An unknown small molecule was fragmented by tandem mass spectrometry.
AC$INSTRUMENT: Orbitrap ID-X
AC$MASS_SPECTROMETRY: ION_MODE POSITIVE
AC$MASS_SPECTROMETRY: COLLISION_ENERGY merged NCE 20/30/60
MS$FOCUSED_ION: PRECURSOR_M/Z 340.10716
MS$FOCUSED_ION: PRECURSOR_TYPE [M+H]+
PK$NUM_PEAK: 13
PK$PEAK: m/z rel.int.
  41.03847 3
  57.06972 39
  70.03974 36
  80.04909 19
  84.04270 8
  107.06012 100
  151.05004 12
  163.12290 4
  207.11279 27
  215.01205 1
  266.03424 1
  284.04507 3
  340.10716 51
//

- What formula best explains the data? C13H17N5O4S
- Functional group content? sulfonamide; carbamate; benzene ring
- Predicted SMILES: CCCCOC(=O)Nc1ccc(S(=O)(=O)Nn2cnnc2)cc1
